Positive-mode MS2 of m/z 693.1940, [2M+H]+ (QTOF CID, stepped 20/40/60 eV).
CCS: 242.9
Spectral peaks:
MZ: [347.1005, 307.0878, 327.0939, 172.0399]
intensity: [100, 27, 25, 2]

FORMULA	C18H13F3N2O2
PRECURSOR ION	C36H27F6N4O4+
FRAGMENTS	347.1005 C18H14F3N2O2+, 327.0939 C18H13F2N2O2+, 307.0878 C18H12FN2O2+
SMILES	[nH]1c(=O)cc(C(=O)NCc2cccc(C(F)(F)F)c2)c2ccccc12
NAME	2-oxo-N-{[3-(trifluoromethyl)phenyl]methyl}-1,2-dihydroquinoline-4-carboxamide
